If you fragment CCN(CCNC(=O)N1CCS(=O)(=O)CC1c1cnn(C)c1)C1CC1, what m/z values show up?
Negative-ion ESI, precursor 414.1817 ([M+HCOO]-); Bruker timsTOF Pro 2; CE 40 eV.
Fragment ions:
| m/z | rel. int. |
|---|---|
| 63.9610 | 15 |
| 81.0448 | 21 |
| 95.0615 | 51 |
| 122.0743 | 41 |
| 214.0650 | 100 |
Ion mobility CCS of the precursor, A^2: 197.5
